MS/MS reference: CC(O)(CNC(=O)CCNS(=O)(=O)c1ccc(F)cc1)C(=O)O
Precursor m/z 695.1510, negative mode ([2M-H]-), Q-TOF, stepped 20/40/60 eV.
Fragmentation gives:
                  #                  mz  relative abundance                 Ion
                  1             126.056                   3            C6H8NO2-
                  2             172.062                  25           C7H10NO4-
                  3             174.003                  22          C6H5FNO2S-
                  4             246.024                   7
                  5             347.072                 100       C13H16FN2O6S-
Collision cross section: 236.1
